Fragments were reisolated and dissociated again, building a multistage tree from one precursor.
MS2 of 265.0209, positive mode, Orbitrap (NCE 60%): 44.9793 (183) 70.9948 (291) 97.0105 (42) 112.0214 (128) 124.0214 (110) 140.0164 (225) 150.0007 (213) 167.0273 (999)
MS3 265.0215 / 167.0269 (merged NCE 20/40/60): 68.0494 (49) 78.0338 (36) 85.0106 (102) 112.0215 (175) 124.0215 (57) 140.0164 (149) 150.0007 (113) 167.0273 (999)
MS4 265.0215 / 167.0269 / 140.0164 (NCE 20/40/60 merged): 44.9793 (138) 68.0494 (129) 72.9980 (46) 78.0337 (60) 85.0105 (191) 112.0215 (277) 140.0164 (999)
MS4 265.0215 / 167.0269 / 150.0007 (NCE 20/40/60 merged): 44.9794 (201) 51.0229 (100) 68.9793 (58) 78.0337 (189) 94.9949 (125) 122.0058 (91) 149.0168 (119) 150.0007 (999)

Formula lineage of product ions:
C10H9N4OS2+, minus C3H2N2S gives C7H7N2OS+, minus CHN gives C6H6NOS+
C10H9N4OS2+, minus C3H2N2S gives C7H7N2OS+, minus H3N gives C7H4NOS+
Question: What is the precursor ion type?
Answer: [M+H]+
Question: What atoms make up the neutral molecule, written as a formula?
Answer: C10H8N4OS2
Question: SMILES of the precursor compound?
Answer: Cc1csc2c(=O)n(Cc3csnn3)cnc12
